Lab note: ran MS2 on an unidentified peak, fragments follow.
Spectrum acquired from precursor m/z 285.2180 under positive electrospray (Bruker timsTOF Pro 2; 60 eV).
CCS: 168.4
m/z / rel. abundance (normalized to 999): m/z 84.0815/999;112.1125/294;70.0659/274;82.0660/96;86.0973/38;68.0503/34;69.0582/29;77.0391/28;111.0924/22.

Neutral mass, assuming [M+H]+: 285.2180 - 1.0073 = 284.2107 Da.
Mass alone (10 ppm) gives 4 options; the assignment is C15H28N2O3, error +2.6 ppm, RDBE 3.
Diagnostic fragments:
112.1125 C7H14N+, loss of C8H15NO3
86.0973 C5H12N+, loss of C10H17NO3
84.0815 C5H10N+, loss of C10H19NO3; tetrahydropyridinium (piperidine type)
82.0660 C5H8N+, loss of C10H21NO3
70.0659 C4H8N+, loss of C11H21NO3
Give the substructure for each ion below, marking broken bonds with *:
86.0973 *CCN(*)C(C)C
84.0815 *CCN(*)C(C)C
82.0660 *CCN(*)C(C)C
70.0659 *CN(*)C(C)C
The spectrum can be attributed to 3-{[4-(hydroxymethyl)oxan-4-yl](methyl)amino}-1-(propan-2-yl)piperidin-2-one, C15H28N2O3, CC(C)N1CCCC(N(C)C2(CO)CCOCC2)C1=O.
